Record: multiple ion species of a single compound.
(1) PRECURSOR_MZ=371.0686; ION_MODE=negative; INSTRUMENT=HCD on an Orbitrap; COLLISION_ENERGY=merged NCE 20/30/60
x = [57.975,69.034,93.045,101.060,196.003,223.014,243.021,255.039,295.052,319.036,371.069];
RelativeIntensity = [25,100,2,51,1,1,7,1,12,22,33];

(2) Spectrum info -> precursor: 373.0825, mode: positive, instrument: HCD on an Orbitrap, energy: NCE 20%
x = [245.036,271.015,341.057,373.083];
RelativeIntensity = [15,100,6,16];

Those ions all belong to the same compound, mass 372.0759 from 371.0686 as [M-H]-, 372.0752 from 373.0825 as [M+H]+.
Q: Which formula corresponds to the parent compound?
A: C16H15F3N2O3S
Q: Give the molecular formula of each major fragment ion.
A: from the [M-H]- precursor, 319.036 C15H9F2N2O2S-, 295.052 C14H10F3N2S-, 243.021 C10H6F3N2S-, 101.060 C5H9O2-, 69.034 C4H5O-
Q: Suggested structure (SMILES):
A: CCC(C(=O)Nc1nc(-c2c(F)cc(F)cc2F)c(C)s1)C(=O)OC
